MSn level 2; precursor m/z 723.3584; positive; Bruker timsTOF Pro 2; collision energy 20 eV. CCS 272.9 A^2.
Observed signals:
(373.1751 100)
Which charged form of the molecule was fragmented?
[2M+Na]+
Neutral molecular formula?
C19H22N6O
Connectivity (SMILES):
Cn1nccc1C1NC(=O)CCC1NCc1nccn1-c1ccccc1
